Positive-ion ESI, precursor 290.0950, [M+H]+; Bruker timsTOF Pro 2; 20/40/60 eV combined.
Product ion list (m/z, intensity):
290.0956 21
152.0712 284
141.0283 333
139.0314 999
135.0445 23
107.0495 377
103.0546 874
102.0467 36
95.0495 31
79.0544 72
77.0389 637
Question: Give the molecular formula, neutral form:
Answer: C16H16ClNO2
Question: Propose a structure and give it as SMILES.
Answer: CC(NC(=O)COc1ccccc1)c1ccccc1Cl
